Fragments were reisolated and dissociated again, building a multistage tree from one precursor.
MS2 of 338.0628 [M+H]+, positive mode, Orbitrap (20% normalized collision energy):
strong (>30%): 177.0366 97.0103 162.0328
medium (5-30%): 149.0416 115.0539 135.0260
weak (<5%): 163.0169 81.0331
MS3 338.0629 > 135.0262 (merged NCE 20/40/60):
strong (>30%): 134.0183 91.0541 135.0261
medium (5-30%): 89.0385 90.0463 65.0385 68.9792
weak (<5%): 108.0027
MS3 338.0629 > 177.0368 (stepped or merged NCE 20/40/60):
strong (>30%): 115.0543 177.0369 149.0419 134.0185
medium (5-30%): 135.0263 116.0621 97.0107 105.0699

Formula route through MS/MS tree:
C14H16N3O3S2+ -(C4H7N3O2S)-> C10H9OS+
Formula	C14H15N3O3S2
Smiles	Cn1cnc(S(=O)(=O)N(Cc2ccoc2)Cc2cccs2)c1
